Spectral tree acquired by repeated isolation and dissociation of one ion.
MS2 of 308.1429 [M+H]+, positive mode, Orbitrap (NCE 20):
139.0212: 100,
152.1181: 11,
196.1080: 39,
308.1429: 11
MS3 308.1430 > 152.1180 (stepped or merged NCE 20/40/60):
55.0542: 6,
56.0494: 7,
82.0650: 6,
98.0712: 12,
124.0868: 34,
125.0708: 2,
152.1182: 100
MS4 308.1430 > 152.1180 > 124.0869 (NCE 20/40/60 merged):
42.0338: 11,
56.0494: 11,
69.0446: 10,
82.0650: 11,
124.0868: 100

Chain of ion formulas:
C15H22N3O2S+ -(C7H8O2S)-> C8H14N3+ -(C2H4)-> C6H10N3+
{"formula": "C15H21N3O2S", "smiles": "CCc1ccsc1C(=O)N1CCC(N2CCNC2=O)CC1"}
